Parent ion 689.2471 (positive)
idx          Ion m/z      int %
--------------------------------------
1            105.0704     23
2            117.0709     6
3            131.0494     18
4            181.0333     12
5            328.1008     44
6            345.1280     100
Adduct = [2M+H]+
Formula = C18H20N2O3S
Fragments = 328.1008 C18H18NO3S+, 131.0494 C9H7O+, 105.0704 C8H9+
Smiles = C(C(=O)NC1CS(=O)(=O)Cc2ccccc21)c1ccc(CN)cc1
Name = 2-[4-(aminomethyl)phenyl]-N-(2,2-dioxo-3,4-dihydro-1H-2lambda6-benzothiopyran-4-yl)acetamide
Instrument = Bruker timsTOF Pro 2
Collision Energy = 20/40/60 eV combined
Ccs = 245.9
